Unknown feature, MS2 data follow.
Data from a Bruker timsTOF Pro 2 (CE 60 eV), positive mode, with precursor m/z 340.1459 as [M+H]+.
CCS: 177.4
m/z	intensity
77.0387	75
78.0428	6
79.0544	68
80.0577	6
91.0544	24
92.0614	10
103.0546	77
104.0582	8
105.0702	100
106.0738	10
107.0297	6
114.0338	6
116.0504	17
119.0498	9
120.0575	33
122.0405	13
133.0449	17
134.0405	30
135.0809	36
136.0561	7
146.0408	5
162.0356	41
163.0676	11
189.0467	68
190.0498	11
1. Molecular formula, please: C19H18FN3O2
2. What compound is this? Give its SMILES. COc1cccc(C(C)NC(=O)c2c[nH]nc2-c2ccccc2F)c1
